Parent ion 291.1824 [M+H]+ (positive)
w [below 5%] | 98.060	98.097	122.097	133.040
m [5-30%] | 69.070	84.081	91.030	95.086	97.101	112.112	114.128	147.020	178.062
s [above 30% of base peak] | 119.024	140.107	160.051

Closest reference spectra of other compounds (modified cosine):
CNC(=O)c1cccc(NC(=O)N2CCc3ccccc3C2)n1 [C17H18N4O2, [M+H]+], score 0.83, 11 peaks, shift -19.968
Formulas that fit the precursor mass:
C8H22N10S (+0.6 ppm), C12H23FN4O3 (-1.0 ppm), C13H27N2O3P (-2.8 ppm), C15H22N4O2 (+2.9 ppm), C14H26O6 (+7.5 ppm); 12 CHNOPSFCl formulas within 10 ppm
Identify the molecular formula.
C15H22N4O2
Compound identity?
N-[6-(methylcarbamoyl)pyridin-2-yl]azocane-1-carboxamide
Report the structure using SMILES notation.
CNC(=O)c1cccc(NC(=O)N2CCCCCCC2)n1
MS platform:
Bruker timsTOF Pro 2
Collision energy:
40 eV
Collision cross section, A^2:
173.1
